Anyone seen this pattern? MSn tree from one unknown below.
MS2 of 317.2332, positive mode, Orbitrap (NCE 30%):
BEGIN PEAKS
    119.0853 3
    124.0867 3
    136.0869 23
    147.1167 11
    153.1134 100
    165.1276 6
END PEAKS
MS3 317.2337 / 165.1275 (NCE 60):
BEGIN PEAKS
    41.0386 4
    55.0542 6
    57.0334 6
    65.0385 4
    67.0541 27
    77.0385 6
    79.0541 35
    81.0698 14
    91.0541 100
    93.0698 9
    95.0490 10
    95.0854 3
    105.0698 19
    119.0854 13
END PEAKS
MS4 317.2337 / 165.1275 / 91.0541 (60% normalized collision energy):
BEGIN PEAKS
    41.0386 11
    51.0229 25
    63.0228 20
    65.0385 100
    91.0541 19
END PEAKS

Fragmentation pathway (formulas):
C18H29N4O+, minus C7H12N4 gives C11H17O+
Adduct	[M+H]+
Formula	C18H28N4O
Smiles	Cn1nc(C2CC2)nc1CNC1(CO)C2CC3CC(C2)CC1C3
